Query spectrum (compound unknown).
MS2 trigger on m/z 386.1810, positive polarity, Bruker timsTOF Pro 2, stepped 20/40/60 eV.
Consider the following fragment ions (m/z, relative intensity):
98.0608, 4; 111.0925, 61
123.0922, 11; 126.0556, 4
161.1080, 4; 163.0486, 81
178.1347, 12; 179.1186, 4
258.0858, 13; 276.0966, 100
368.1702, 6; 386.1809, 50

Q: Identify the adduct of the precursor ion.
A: [M+H]+
Q: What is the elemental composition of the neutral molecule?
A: C17H22F3N5O2
Q: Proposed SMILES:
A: n1(CC(=O)NC2CCOC2c2c(C)nn(C)c2C)nc(C(F)(F)F)cc1C
